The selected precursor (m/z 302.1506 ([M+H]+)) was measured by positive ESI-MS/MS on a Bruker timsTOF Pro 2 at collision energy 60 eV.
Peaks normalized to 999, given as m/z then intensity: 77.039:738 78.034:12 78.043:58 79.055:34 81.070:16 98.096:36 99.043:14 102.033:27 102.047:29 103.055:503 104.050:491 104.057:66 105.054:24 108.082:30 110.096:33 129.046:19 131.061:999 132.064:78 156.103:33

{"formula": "C16H19N3O3", "groups": "carboxylic acid; amide; benzene ring; piperidine; pyrazole", "smiles": "CC1C(C(=O)O)CCCN1C(=O)Cn1ncc2ccccc21"}
